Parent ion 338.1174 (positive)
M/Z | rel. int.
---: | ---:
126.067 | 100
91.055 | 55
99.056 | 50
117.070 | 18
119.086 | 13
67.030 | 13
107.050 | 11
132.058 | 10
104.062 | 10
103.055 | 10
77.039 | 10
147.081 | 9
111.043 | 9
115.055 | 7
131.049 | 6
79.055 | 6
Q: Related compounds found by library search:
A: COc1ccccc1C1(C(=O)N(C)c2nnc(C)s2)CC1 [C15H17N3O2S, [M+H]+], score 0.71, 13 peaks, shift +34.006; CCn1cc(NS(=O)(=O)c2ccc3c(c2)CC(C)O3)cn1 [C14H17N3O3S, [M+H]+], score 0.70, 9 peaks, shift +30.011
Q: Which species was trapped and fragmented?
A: [M+H]+
Q: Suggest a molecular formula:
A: C15H19N3O4S
Q: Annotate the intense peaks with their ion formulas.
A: 126.067 C5H8N3O+, 119.086 C9H11+, 117.070 C9H9+, 107.050 C7H7O+, 104.062 C8H8+, 99.056 C4H7N2O+, 91.055 C7H7+, 67.030 C3H3N2+
Q: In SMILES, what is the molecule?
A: COc1cc(NS(=O)(=O)c2ccc3c(c2)CC(C)(C)O3)n(C)n1
Q: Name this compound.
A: N-(3-methoxy-1-methyl-1H-pyrazol-5-yl)-2,2-dimethyl-2,3-dihydro-1-benzofuran-5-sulfonamide
Q: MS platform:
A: Bruker timsTOF Pro 2
Q: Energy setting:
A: 60 eV
Q: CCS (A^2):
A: 183.1
